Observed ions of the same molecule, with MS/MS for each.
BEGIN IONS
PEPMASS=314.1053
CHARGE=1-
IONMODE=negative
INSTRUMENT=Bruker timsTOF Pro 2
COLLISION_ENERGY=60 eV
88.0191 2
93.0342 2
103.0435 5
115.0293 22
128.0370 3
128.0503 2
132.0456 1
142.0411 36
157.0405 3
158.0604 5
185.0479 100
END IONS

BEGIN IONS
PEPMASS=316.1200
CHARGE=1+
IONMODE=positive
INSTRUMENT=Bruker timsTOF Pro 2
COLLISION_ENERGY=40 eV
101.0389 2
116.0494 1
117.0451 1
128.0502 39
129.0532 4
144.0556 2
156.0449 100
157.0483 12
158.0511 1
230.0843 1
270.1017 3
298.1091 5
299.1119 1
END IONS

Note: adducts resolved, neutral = 315.1126 from 314.1053 as [M-H]-; 315.1127 from 316.1200 as [M+H]+.
formula	C18H13N5O
fragments	from the [M-H]- precursor, 185.0479 C9H5N4O-; 158.0604 C10H8NO-; 142.0411 C8H4N3-; 128.0370 C8H4N2-; 103.0435 C7H5N-
smiles	O=C(Nc1cccc(-c2nnc[nH]2)c1)c1cccc2cccnc12
